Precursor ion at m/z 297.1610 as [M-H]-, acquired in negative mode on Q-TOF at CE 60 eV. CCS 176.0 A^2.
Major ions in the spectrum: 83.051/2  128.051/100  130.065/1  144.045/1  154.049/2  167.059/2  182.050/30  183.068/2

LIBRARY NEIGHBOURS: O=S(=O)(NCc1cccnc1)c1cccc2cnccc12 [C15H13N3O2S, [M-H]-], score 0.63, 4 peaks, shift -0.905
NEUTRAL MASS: 298.1681
CANDIDATE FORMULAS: C18H22N2O2 (+0.5 ppm), C8H20F2N8O2 (+1.8 ppm), C16H27O3P (-5.0 ppm); 25 CHNOPSFCl formulas within 10 ppm
FORMULA: C18H22N2O2
GROUPS: amide, alcohol, benzene ring, pyridine
SMILES: O=C(NCC1(O)CCCCCC1)c1cccc2ncccc12
NAME: N-[(1-hydroxycycloheptyl)methyl]quinoline-5-carboxamide
